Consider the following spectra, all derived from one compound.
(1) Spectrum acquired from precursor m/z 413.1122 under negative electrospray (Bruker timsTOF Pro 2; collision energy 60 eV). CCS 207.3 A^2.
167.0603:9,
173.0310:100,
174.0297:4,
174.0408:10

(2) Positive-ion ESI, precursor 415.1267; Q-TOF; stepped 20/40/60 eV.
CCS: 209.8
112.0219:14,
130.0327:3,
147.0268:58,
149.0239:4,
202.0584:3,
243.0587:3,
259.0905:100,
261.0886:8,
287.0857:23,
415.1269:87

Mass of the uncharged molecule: 414.1195 from 413.1122 as [M-H]-; 414.1194 from 415.1267 as [M+H]+.
Question: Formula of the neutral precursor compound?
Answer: C20H22N4O2S2
Question: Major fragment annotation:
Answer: from the [M+H]+ precursor, 287.0857 C15H15N2O2S+; 259.0905 C14H15N2OS+; 243.0587 C13H11N2OS+; 112.0219 C5H6NS+
Question: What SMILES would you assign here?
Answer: Cc1cnc(CNC(=O)Cc2sc(N3CCOCC3)nc2-c2ccccc2)s1
Question: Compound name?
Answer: N-[(5-methyl-1,3-thiazol-2-yl)methyl]-2-[2-(morpholin-4-yl)-4-phenyl-1,3-thiazol-5-yl]acetamide
